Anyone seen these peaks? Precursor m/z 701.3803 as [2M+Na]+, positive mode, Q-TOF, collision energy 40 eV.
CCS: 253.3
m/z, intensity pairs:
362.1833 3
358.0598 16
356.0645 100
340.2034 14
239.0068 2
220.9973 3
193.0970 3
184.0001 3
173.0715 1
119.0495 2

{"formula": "C20H25N3O2", "smiles": "c12ccccc1C(C)(C)CN2C(=O)CCc1nnc(C2CCCC2)o1", "name": "3-(5-cyclopentyl-1,3,4-oxadiazol-2-yl)-1-(3,3-dimethyl-2,3-dihydro-1H-indol-1-yl)propan-1-one"}
